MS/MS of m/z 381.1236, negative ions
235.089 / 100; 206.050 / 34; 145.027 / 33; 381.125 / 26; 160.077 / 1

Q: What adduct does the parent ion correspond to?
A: [M-H]-
Q: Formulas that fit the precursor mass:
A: C19H18F4N2O2 (+1.1 ppm), C11H20ClFN8O4 (+7.5 ppm), C15H25Cl2FN4O2 (-7.8 ppm); 130 CHNOPSFCl formulas within 10 ppm
Q: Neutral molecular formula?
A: C19H18F4N2O2
Q: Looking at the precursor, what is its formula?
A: C19H17F4N2O2-
Q: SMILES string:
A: CCN(CC(=O)NCc1ccc(F)cc1)C(=O)c1ccccc1C(F)(F)F
Q: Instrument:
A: Bruker timsTOF Pro 2
Q: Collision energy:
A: 20 eV
Q: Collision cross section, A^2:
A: 184.1
